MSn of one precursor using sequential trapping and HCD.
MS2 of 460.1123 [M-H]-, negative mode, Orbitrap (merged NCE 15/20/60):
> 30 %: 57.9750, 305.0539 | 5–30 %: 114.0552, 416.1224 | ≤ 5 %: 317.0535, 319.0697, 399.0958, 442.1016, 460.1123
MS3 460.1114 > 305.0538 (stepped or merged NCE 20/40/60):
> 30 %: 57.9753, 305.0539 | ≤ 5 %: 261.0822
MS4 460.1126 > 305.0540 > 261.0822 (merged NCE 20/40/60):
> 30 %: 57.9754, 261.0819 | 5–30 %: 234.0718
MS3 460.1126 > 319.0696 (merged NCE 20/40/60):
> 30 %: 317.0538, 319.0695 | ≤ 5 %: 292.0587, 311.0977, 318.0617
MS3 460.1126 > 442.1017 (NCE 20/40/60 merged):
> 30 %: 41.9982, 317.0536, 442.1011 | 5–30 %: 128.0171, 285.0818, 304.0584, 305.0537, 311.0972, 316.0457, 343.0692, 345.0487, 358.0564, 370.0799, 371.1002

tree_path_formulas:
C25H19FN3O3S- -(C7H9NO3)-> C18H10FN2S- -(CS)-> C17H10FN2-
C25H19FN3O3S- -(C6H7NO3)-> C19H12FN2S-
C25H19FN3O3S- -(H2O)-> C25H17FN3O2S-
1. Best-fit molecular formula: C25H20FN3O3S
2. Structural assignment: C(=O)(CSc1nc(-c2ccccc2)cc(-c2ccc(F)cc2)c1C#N)N1CCCC1C(=O)O
